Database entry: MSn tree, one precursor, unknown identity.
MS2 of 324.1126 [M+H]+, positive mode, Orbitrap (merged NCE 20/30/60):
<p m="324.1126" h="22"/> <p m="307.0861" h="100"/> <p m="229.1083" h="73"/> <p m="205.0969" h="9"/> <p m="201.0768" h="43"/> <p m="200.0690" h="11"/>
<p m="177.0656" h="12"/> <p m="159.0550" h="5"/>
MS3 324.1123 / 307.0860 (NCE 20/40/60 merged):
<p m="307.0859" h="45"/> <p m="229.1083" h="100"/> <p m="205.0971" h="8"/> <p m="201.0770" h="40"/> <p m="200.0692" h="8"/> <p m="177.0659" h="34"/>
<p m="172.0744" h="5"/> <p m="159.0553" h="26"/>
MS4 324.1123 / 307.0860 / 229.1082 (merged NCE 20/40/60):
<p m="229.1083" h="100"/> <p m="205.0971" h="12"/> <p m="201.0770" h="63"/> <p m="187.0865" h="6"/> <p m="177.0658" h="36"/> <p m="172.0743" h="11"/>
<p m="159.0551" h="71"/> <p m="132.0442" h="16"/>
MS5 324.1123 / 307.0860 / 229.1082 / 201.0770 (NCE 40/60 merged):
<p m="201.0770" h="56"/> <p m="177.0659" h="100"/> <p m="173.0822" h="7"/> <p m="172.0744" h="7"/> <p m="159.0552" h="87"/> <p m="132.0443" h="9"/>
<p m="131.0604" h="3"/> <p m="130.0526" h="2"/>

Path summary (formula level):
C13H18N5O3S+, minus H3N gives C13H15N4O3S+, minus CH2O2S gives C12H13N4O+, minus C2H4 gives C10H9N4O+
Q: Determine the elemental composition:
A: C13H17N5O3S
Q: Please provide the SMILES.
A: CCOc1ccc2nc(NC(N)=NS(C)(=O)=O)nc(C)c2c1
Q: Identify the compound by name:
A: N-{amino[(6-ethoxy-4-methyl-2-quinazolinyl)amino]methylene}methanesulfonamide
